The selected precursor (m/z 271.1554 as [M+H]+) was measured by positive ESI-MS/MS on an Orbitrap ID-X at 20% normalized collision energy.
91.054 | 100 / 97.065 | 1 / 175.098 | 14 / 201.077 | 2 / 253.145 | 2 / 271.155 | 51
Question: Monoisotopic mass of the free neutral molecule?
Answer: 270.1481
Question: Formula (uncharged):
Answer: C15H18N4O
Question: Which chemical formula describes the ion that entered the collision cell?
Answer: C15H19N4O+
Question: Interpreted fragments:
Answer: 175.098 C9H11N4+, 91.054 C7H7+
Question: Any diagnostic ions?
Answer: 91.054 = benzyl/tropylium
Question: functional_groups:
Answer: amide, benzene ring
Question: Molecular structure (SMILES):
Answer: CC1(C)CC1C(=O)Nc1ncn(Cc2ccccc2)n1
